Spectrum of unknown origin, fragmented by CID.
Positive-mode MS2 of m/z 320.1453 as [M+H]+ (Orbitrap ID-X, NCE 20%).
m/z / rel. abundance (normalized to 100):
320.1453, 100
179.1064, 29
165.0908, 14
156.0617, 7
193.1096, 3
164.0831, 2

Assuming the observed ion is [M+H]+, M is 320.1453 - 1.0073 = 319.1380 Da.
Mass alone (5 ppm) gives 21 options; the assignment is C18H19F2NO2, error -1.1 ppm, RDBE 9.
Taking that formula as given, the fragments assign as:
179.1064 C11H15O2+, loss of C7H5F2N
165.0908 C10H13O2+, loss of C8H7F2N
156.0617 C8H8F2N+, loss of C10H12O2
Hit: 2-[(3,5-difluorophenyl)methyl]-6,7-dimethoxy-1,2,3,4-tetrahydroisoquinoline, C18H19F2NO2, C1c2cc(OC)c(OC)cc2CCN1Cc1cc(F)cc(F)c1
